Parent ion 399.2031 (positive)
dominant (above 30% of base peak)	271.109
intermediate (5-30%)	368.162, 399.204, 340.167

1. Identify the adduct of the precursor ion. [M+H]+
2. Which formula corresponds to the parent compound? C21H26N4O4
3. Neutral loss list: CH5N (methylamine) to 368.162
4. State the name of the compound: 3-(3,5-dimethyl-1-{4-[2-(methylcarbamoyl)pyrrolidine-1-carbonyl]phenyl}-1H-pyrazol-4-yl)propanoic acid
5. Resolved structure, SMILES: CNC(=O)C1CCCN1C(=O)c1ccc(-n2nc(C)c(CCC(=O)O)c2C)cc1
6. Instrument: Bruker timsTOF Pro 2
7. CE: 20 eV
8. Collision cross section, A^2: 201.7
